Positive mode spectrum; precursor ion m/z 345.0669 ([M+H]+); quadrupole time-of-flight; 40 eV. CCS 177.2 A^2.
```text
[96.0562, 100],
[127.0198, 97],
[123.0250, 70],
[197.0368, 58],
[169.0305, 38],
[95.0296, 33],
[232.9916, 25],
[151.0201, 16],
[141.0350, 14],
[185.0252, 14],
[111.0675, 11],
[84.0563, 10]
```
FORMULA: C12H13FN4O5S
FRAGMENTS: 232.9916 C8H6FO5S+, 169.0305 C8H6FO3+, 123.0250 C7H4FO+, 96.0562 C4H6N3+, 95.0296 C6H4F+
RDBE: 8
SMILES: O=C(O)COc1ccc(S(=O)(=O)NCc2ncnn2C)cc1F
